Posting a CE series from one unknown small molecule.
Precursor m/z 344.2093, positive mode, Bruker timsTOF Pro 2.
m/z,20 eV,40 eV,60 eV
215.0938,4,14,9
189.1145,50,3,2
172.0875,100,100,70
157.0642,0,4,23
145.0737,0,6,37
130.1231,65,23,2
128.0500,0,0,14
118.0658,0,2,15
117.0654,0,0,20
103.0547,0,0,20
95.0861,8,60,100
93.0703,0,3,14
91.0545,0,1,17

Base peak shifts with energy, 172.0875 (C10H10N3+) first, then 95.0861 (C7H11+) at the top of the ramp.
ADDUCT: [M+H]+
FRAGMENTS: 215.0938 C11H11N4O+; 189.1145 C10H13N4+; 172.0875 C10H10N3+; 130.1231 C7H16NO+; 128.0500 C9H6N+; 118.0658 C8H8N+; 117.0654 C4H9N2O2+; 103.0547 C8H7+
FORMULA: C18H25N5O2
SMILES: CC(NC(=O)NC1CCCCC1CO)c1cccc(-n2cncn2)c1
NAME: 3-[2-(hydroxymethyl)cyclohexyl]-1-{1-[3-(1H-1,2,4-triazol-1-yl)phenyl]ethyl}urea
